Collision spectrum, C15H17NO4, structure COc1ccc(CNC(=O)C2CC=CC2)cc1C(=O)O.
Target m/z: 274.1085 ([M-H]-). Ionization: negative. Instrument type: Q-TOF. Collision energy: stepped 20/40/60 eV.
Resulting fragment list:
Tall (> 30 %): 110.061; 200.108
Medium (5–30 %): 119.049; 230.117
Short (≤ 5 %): 228.105
CCS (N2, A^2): 174.7
